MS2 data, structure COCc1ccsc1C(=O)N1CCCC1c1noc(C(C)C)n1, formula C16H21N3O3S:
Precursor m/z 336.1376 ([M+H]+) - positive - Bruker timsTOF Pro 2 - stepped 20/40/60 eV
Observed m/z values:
mz = [97.011,110.006,125.006,138.001,152.017,155.017,165.012,192.048,234.070,304.113];
relInt = [8,3,52,11,3,18,21,2,4,100];
ion = ["C5H5S+","C5H4NS+","C6H5OS+","C6H4NOS+","C7H6NOS+","C7H7O2S+","","C10H10NOS+","C11H12N3OS+","C15H18N3O2S+"]
CCS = 176.7
